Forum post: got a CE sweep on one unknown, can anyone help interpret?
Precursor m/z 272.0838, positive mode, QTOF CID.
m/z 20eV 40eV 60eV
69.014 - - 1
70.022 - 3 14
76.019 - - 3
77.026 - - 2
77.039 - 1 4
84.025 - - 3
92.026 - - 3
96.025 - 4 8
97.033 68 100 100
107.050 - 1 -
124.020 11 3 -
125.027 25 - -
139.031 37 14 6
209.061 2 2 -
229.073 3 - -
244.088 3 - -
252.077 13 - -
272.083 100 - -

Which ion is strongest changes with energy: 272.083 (C14H11FN3O2+) at the low end, 97.033 (C5H4FN+) at the high end.
{"adduct": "[M+H]+", "fragments": "252.077 C14H10N3O2+, 97.033 C5H4FN+", "formula": "C14H10FN3O2", "smiles": "COc1cccc(-c2noc(-c3ccncc3F)n2)c1"}
